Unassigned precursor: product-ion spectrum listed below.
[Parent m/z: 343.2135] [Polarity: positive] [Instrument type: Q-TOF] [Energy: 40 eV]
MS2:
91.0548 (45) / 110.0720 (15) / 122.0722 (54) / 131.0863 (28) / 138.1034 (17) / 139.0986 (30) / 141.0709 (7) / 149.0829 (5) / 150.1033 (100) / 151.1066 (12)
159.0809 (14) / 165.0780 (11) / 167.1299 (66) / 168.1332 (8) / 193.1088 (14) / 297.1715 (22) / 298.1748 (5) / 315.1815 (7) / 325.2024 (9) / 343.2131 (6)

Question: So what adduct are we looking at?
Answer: [M+H]+
Question: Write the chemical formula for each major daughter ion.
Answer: 167.1299 C8H15N4+, 150.1033 C8H12N3+, 139.0986 C6H11N4+, 122.0722 C6H8N3+, 91.0548 C7H7+
Question: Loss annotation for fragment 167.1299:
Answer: C11H12O2
Question: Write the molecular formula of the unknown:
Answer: C19H26N4O2
Question: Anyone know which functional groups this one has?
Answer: amide, alcohol, benzene ring
Question: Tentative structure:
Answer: C(Cc1ccccc1)C(C)(O)C(=O)NCc1nnc(C2CCC2)n1C
